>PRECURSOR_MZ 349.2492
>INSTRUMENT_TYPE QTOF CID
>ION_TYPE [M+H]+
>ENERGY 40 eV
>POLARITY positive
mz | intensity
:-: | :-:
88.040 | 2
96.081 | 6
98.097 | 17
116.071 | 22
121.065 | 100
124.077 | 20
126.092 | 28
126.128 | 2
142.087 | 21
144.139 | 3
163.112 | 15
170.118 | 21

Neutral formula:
C20H32N2O3
Tentative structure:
CCCOc1ccc(CNC(=O)N2CCCC(COCC)C2)c(C)c1
